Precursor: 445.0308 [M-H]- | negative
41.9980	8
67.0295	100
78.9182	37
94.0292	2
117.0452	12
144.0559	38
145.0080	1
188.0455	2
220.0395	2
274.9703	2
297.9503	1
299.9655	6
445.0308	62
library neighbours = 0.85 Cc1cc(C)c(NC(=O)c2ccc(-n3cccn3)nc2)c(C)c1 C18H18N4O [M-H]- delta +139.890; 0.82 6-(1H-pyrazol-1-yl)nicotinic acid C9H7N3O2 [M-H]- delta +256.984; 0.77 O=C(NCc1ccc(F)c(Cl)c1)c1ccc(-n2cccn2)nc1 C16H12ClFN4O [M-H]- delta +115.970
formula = C22H15BrN4O2
groups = amide; ketone; benzene ring; pyridine; pyrazole; aryl bromide
smiles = O=C(Nc1ccc(C(=O)c2ccc(Br)cc2)cc1)c1ccc(-n2cccn2)nc1
instrument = Orbitrap ID-X
collision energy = stepped or merged NCE 20/45/60
